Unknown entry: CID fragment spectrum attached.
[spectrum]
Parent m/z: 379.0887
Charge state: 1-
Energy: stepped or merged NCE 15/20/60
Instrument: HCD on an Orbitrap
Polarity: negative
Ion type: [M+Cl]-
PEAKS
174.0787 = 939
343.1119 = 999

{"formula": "C18H20N2O3S", "smiles": "c1c(C)cccc1CS(=O)(=O)Nc1ccc2c(c1)CCC(=O)N2C"}
